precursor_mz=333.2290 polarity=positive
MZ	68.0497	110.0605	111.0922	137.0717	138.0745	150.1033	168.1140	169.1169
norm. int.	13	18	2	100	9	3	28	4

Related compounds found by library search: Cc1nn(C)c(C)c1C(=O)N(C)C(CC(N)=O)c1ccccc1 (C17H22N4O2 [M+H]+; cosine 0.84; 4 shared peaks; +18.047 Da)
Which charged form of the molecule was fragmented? [M+H]+
Give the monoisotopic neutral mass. 332.2212
What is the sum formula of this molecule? C18H28N4O2
Substructures: amide, pyrazole
Name: 1-tert-butyl-N-[(3,5-dimethyl-1,2-oxazol-4-yl)methyl]-N-methyl-5-(propan-2-yl)-1H-pyrazole-3-carboxamide
Top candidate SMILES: Cc1noc(C)c1CN(C)C(=O)c1cc(C(C)C)n(C(C)(C)C)n1
Instrument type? Bruker timsTOF Pro 2
Collision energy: 40 eV
CCS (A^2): 186.6
